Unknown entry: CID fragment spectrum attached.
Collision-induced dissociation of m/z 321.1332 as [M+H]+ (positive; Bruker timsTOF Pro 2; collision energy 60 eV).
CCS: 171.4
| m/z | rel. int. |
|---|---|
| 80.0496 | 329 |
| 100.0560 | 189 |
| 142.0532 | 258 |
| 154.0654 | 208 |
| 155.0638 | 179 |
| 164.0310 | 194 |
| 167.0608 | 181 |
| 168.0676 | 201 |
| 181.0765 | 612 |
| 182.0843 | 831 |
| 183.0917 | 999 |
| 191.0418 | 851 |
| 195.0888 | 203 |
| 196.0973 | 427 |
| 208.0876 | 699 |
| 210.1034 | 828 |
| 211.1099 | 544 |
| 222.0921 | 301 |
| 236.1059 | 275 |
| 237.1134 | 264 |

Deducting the [M+H]+ adduct from the precursor gives 321.1332 - 1.0073 = 320.1259 Da.
My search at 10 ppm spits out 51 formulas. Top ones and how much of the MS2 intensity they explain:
C11H13FN10O +0.4 ppm, 96%
C11H21N4O5P +3.0 ppm, 93%
C16H15F3N4 +3.3 ppm, 96%
Coverage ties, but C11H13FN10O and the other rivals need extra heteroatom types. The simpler C16H15F3N4 is right (+3.3 ppm; RDBE 10).
So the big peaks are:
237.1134 C14H13N4+, loss of C2H3F3
236.1059 C14H12N4+, loss of C2H4F3
210.1034 C13H12N3+, loss of C3H4F3N
208.0876 C13H10N3+, loss of C3H6F3N
Solution: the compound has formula C16H15F3N4 and SMILES Cc1cc(N(C)C)n2nc(C(F)(F)F)c(-c3ccccc3)c2n1.
